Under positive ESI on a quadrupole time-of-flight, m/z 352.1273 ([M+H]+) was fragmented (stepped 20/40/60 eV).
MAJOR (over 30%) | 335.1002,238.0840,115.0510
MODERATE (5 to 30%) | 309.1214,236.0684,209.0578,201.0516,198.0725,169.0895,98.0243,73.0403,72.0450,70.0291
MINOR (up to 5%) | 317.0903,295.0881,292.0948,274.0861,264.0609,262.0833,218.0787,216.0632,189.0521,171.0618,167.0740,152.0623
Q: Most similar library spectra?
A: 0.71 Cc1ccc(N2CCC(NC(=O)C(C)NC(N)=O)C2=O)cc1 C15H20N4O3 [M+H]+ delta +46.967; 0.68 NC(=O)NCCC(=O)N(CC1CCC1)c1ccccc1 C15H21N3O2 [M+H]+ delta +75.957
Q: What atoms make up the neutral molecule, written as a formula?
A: C17H16F3N3O2
Q: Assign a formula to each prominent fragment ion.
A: 335.1002 C17H14F3N2O2+; 238.0840 C13H11F3N+; 115.0510 C4H7N2O2+
Q: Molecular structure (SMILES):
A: O=C(N)NCCC(=O)Nc1ccc(-c2ccccc2)c(C(F)(F)F)c1
